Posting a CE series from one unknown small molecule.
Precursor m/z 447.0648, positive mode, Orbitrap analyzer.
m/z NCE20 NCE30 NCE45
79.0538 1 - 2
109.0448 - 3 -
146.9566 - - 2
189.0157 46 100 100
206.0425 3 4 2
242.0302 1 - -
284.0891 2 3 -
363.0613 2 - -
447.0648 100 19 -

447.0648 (C18H18F3N2O4S2+) is most intense at low collision energy but is overtaken by 189.0157 (C8H4F3O2+) at high collision energy.
How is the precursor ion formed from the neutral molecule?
[M+H]+
MS2 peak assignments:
189.0157 C8H4F3O2+
What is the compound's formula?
C18H17F3N2O4S2
Top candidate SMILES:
O=C(c1ccc(OC(F)(F)F)cc1)N1CC2CC1CC2NS(=O)(=O)c1cccs1
